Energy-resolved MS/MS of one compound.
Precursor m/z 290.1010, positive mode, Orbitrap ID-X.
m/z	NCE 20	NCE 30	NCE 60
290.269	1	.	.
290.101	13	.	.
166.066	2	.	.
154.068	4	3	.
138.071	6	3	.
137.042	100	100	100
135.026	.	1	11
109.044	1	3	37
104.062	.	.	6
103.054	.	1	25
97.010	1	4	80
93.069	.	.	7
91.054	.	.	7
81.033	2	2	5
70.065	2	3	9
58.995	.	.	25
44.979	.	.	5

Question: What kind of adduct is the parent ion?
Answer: [M+H-H2O]+
Question: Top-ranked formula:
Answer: C16H18FNO2S
Question: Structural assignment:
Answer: c1sccc1CC(C)(O)CNC(=O)Cc1ccc(F)cc1
